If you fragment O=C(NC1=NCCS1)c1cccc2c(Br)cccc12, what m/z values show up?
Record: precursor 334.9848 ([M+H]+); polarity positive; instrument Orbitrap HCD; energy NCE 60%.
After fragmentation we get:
Abundant [30-100%] | 204.965 232.963
Less abundant [5-30%] | 126.046 144.057 222.975
Low abundance [0-5%] | 129.070
